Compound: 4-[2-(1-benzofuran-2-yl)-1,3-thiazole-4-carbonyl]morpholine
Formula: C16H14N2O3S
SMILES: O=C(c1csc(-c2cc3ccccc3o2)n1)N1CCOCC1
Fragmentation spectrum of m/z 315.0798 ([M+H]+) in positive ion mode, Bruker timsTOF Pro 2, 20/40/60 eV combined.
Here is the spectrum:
S (> 30 %): m/z 156.045 228.012 [C12H6NO2S+] 315.080 [C16H15N2O3S+]
M (5–30 %): m/z 143.037 149.006 200.017 [C11H6NOS+]
W (≤ 5 %): m/z 101.039 [C8H5+] 121.011 230.008
